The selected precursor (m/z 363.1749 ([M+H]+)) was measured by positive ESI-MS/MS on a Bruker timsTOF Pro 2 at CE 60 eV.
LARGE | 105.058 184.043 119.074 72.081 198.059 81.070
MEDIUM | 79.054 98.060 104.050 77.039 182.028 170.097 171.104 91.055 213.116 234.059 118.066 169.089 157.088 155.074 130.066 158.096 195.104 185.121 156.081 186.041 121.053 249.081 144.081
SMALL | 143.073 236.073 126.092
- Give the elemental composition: C19H26N2O3S
- Name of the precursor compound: 6-(4-methanesulfonylphenyl)-1-(pyrrolidine-1-carbonyl)-6-azaspiro[2.5]octane
- Predicted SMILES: CS(=O)(=O)c1ccc(N2CCC3(CC2)CC3C(=O)N2CCCC2)cc1
